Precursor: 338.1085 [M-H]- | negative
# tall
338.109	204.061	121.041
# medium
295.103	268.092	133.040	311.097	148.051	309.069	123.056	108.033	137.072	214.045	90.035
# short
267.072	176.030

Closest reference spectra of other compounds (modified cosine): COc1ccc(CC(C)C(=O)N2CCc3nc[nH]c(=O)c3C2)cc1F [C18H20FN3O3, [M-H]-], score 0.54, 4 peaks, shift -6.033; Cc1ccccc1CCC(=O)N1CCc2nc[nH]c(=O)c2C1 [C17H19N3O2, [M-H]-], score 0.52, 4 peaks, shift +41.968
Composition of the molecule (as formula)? C17H17N5OS
Structure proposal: O=c1[nH]cnc2c1CCN(c1ncnc3sc4c(c13)CCCC4)C2
Instrument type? Bruker timsTOF Pro 2
Collision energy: 40 eV
Collision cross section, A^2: 183.3
